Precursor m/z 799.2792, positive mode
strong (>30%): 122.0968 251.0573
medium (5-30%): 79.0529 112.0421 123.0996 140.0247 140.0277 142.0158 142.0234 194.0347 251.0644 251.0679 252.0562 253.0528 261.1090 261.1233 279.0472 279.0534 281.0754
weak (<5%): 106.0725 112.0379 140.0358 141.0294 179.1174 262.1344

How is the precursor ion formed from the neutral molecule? [2M+H]+. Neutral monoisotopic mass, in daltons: 399.1350. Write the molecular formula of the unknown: C21H22ClN3O3. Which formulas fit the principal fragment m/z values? 279.0534 C13H12ClN2O3+; 261.1233 C14H17N2O3+; 140.0277 C7H7ClN+; 122.0968 C8H12N+; 79.0529 C6H7+. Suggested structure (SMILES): Cc1cccc(C)c1NC(=O)CNC(=O)C1CC(=O)N(c2ccc(Cl)cc2)C1. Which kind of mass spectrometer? Bruker timsTOF Pro 2. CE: 60 eV. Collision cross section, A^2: 266.0.
